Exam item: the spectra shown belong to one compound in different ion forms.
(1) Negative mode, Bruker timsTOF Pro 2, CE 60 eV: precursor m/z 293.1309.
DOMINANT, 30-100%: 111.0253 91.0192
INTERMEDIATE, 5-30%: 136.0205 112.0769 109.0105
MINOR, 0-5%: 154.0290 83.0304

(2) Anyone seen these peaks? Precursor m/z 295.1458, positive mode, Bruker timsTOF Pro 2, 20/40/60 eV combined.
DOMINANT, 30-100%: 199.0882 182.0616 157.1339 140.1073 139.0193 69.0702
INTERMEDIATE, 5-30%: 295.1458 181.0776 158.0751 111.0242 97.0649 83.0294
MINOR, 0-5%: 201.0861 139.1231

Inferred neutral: 294.1382 from 293.1309 as [M-H]-, 294.1385 from 295.1458 as [M+H]+
Question: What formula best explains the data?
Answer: C15H19FN2O3
Question: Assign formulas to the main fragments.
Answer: from the [M-H]- precursor, 136.0205 C7H3FNO-; 112.0769 C6H10NO-; 111.0253 C6H4FO-; 109.0105 C6H2FO-; 91.0192 C6H3O-
Question: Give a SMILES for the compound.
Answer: C1(C(=O)NCCNC(=O)c2cc(F)ccc2O)CCCC1
